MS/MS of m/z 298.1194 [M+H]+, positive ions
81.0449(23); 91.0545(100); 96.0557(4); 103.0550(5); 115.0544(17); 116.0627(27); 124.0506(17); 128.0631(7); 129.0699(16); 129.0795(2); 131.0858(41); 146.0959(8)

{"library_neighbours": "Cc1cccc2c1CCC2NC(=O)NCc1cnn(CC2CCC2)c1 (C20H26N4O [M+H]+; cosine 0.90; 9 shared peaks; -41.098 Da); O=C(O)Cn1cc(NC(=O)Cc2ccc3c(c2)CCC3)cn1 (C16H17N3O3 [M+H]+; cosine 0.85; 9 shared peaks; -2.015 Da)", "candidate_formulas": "C9H21ClN5O2P (-0.1 ppm), C16H15N3O3 (+2.6 ppm), C8H19N5O5S (+4.8 ppm), C9H20FN5OS2 (+9.4 ppm); 31 CHNOPSFCl formulas within 10 ppm", "formula": "C16H15N3O3", "precursor_ion": "C16H16N3O3+", "fragments": "131.0858 C10H11+, 116.0627 C9H8+, 91.0545 C7H7+", "diagnostic_ions": "91.0545 = benzyl/tropylium", "smiles": "O=C(O)c1nccnc1C(=O)NC1CCCc2ccccc21", "name": "3-[(1,2,3,4-tetrahydronaphthalen-1-yl)carbamoyl]pyrazine-2-carboxylic acid", "instrument": "Bruker timsTOF Pro 2", "collision_energy": "60 eV", "ccs": "167.8"}
